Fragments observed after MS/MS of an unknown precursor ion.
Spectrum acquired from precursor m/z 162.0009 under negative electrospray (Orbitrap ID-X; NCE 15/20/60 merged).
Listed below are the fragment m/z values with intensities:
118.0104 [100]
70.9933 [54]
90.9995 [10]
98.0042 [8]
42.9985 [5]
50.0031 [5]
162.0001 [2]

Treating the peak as [M-H]- leaves a neutral of 162.0009 + 1.0073 = 163.0082 Da.
Only C5H3F2NO3 satisfies the 5 ppm criterion, deviating by +0.5 ppm (RDBE 4).
Fragment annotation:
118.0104 C4H2F2NO-, loss of carbon dioxide (CO2)
98.0042 C4HFNO-, loss of CHFO2
50.0031 C3N-, loss of C2H2F2O3
Everything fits C(F)(F)c1ncoc1C(=O)O, a C5H3F2NO3 molecule.
